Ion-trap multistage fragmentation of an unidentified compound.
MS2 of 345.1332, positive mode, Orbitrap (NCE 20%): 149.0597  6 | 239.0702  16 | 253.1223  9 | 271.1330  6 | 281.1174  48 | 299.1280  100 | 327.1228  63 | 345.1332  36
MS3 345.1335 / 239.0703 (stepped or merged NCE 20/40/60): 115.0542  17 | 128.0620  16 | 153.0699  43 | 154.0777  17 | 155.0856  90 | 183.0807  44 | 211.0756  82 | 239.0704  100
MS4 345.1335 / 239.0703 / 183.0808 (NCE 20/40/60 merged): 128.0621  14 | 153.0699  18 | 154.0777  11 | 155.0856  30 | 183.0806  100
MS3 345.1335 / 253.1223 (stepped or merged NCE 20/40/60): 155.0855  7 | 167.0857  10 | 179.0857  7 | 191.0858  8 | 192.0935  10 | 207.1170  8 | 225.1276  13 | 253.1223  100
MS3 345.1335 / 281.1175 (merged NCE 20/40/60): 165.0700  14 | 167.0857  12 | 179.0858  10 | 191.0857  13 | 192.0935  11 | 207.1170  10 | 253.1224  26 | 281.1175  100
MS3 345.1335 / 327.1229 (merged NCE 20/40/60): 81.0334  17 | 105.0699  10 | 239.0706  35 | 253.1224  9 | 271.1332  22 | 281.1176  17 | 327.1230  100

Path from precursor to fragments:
C19H21O6+, minus C4H10O3 gives C15H11O3+, minus C2O2 gives C13H11O+
C19H21O6+, minus C2H4O4 gives C17H17O2+
C19H21O6+, minus CH4O3 gives C18H17O3+
C19H21O6+, minus H2O gives C19H19O5+
1. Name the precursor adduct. [M+H]+
2. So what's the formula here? C19H20O6
3. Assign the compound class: Organoheterocyclic compounds > Lactones > Gamma butyrolactones
4. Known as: Teucrin A
5. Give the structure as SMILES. CC1C(O)C2OC(=O)C3=C2C(CCC3)C12CC(c1ccoc1)OC2=O
6. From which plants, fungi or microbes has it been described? Teucrium chamaedrys, Teucrium divaricatum and others
